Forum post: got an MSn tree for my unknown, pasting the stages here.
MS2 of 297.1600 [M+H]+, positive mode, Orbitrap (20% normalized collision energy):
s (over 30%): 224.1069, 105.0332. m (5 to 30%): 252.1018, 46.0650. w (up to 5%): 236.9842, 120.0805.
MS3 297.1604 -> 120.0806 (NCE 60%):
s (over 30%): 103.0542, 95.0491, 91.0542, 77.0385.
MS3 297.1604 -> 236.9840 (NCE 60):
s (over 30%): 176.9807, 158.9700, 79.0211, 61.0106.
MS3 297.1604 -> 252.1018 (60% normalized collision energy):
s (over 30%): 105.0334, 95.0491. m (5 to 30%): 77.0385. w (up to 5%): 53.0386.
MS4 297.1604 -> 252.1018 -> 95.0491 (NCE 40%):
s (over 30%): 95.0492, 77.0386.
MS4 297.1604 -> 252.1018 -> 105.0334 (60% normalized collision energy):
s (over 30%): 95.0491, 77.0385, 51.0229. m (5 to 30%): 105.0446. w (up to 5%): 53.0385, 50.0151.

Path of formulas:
C18H21N2O2+ -(C10H11NO2)-> C8H10N+
C18H21N2O2+ -(C2H7N)-> C16H14NO2+ -(C9H9NO)-> C7H5O+
What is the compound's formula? C18H20N2O2
What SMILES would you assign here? CCNC(=O)C(Cc1ccccc1)NC(=O)c1ccccc1
